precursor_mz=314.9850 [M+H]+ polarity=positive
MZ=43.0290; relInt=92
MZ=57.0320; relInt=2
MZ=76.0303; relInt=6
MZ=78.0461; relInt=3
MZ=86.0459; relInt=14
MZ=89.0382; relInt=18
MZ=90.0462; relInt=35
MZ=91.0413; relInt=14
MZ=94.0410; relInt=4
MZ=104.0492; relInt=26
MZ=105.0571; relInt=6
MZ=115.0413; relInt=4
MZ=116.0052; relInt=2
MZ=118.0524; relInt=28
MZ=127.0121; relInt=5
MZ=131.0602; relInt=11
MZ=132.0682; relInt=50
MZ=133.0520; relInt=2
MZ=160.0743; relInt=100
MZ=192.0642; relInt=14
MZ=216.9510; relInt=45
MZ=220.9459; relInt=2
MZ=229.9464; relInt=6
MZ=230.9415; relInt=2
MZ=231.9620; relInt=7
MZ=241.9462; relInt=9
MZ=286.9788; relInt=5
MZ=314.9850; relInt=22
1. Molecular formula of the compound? C8H7IN6
2. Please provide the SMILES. Nc1nnnn1N=Cc1cccc(I)c1
3. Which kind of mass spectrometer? Orbitrap ID-X
4. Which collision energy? NCE 20/30/60 merged
